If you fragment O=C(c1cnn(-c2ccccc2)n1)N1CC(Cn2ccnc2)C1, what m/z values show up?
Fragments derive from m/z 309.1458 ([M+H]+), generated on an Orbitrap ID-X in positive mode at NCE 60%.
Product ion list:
69.044 -- 9 "C3H5N2+"
81.044 -- 8 "C4H5N2+"
89.038 -- 13
109.076 -- 9 "C6H9N2+"
116.049 -- 17
117.045 -- 22 "C7H5N2+"
172.051 -- 100 "C9H6N3O+"
190.061 -- 11
